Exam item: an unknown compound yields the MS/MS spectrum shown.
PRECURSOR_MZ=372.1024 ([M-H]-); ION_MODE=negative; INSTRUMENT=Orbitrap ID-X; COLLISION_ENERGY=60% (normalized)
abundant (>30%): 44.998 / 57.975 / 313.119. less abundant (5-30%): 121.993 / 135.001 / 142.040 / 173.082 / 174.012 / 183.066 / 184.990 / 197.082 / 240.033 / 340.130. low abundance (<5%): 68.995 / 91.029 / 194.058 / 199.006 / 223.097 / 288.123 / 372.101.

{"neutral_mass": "373.1110", "precursor_ion": "C19H14N7S-", "fragments": "223.097 C13H11N4-; 135.001 C6H3N2S-", "formula": "C19H15N7S", "rdbe": "16", "class": "Azoles / Triazoles", "groups": "aniline nitrogen, benzene ring, pyrimidine", "smiles": "Cc1cccc(-c2nc3nc(C)cc(Nc4cccc5nsnc45)n3n2)c1", "name": "N-[5-methyl-2-(3-methylphenyl)-[1,2,4]triazolo[1,5-a]pyrimidin-7-yl]-2,1,3-benzothiadiazol-4-amine"}
